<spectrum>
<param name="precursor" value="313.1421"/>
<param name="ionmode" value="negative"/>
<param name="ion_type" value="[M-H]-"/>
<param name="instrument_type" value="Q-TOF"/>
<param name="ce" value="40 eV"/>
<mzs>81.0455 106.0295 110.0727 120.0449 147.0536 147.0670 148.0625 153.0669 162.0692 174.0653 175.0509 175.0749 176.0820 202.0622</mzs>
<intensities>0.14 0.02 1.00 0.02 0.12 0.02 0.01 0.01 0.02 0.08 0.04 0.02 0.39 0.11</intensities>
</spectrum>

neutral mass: 314.1491
precursor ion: C15H17N6O2-
fragments: 176.0820 C9H10N3O-; 110.0727 C5H8N3-; 81.0455 C4H5N2-
formula: C15H18N6O2
rdbe: 10
groups: amide, imidazole, pyrazole, pyrimidine
smiles: c1(CCNC(=O)Cc2c(C)nc3cc(=O)[nH]n3c2C)ncc[nH]1
